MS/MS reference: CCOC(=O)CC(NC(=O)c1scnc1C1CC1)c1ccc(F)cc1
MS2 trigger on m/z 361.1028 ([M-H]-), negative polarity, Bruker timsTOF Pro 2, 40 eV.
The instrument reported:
87.045 5 C4H7O2-
96.004 6 C5H4S-
97.012 100
121.045 2 C8H6F-
124.022 29 C6H6NS-
Collision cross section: 186.9
